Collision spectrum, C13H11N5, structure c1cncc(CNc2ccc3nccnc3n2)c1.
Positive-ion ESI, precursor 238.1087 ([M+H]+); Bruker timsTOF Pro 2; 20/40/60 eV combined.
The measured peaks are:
65.039 11
92.050 100 C6H6N+
130.041 5 C7H4N3+
159.067 4 C8H7N4+
221.082 14 C13H9N4+
238.109 96 C13H12N5+
CCS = 153.4
